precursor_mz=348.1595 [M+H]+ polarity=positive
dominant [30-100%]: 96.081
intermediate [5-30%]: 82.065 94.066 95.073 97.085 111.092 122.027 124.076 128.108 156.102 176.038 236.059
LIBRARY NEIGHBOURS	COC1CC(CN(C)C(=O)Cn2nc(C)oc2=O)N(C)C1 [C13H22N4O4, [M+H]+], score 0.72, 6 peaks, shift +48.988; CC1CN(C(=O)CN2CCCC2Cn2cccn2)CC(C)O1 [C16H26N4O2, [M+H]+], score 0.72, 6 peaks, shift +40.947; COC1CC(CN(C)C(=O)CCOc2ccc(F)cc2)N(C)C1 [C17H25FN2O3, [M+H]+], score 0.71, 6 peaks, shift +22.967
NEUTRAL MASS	347.1515
CANDIDATE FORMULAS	C14H25N3O5S (+2.1 ppm), C19H22FNO4 (-3.1 ppm), C16H23F2NO5 (-6.4 ppm); 59 CHNOPSFCl formulas within 10 ppm
FORMULA	C14H25N3O5S
SMILES	CCN(CC(C)C#N)S(=O)(=O)N1CCC(COC)(C(=O)O)CC1
INSTRUMENT	Bruker timsTOF Pro 2
COLLISION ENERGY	40 eV
CCS	174.5
